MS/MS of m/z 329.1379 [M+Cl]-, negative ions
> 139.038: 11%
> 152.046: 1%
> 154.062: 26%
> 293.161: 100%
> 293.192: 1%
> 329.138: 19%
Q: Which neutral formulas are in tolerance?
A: C9H23ClN8O (+0.6 ppm), C12H24F2N4S (-1.6 ppm), C14H22N4O3 (-2.4 ppm), C14H25ClF2N2 (+3.6 ppm); 7 CHNOPSFCl formulas within 5 ppm
Q: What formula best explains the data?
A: C14H22N4O3
Q: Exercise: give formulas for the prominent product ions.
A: 293.161 C14H21N4O3-; 154.062 C6H8N3O2-
Q: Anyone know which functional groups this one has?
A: ester; methoxy; urea; pyrazole
Q: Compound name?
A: methyl 1-methyl-5-[({[1-(propan-2-yl)cyclopropyl]methyl}carbamoyl)amino]-1H-pyrazole-3-carboxylate
Q: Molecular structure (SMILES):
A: COC(=O)c1cc(NC(=O)NCC2(C(C)C)CC2)n(C)n1
Q: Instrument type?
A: Orbitrap ID-X
Q: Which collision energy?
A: stepped or merged NCE 15/20/60
